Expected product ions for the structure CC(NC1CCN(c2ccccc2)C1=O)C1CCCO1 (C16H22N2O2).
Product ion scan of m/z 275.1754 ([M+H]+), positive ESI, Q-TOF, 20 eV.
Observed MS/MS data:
HIGH [30-100%]: 99.0812 / 142.1234 / 177.1032 / 275.1759 | MID [5-30%]: 106.0659 | LOW [0-5%]: 203.1188
